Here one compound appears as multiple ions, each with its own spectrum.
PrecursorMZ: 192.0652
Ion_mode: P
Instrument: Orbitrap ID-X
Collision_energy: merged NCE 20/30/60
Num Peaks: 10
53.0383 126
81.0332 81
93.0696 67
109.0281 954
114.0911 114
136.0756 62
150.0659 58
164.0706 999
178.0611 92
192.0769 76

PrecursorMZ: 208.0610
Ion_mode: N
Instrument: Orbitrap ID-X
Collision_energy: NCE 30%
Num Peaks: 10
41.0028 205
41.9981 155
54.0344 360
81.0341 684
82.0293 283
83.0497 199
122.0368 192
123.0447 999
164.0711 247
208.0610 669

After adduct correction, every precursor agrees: 209.0685 from 192.0652 as [M+H-H2O]+; 209.0683 from 208.0610 as [M-H]-.
Q: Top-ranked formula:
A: C10H11NO4
Q: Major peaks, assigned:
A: from the [M-H]- precursor, 164.0711 C9H10NO2-, 82.0293 C4H4NO-, 81.0341 C5H5O-, 54.0344 C3H4N-, 41.0028 C2HO-
Q: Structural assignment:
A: Cc1ccoc1C(=O)NC1(C(=O)O)CC1
